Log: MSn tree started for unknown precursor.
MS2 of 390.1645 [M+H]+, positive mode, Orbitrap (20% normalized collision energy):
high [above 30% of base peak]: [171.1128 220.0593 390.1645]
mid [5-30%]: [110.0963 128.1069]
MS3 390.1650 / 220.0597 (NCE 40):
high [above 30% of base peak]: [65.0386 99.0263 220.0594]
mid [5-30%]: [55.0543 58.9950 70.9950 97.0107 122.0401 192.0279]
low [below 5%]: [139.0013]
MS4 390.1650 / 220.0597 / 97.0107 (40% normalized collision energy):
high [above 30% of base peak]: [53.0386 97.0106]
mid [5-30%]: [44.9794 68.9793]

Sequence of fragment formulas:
C20H25FN3O2S+, minus C8H14N2O2 gives C12H11FNS+
{"formula": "C20H24FN3O2S", "smiles": "O=C(NC(C)(C)c1csc(-c2ccc(F)cc2)n1)OC1CN2CCC1CC2", "name": "Ibiglustat"}
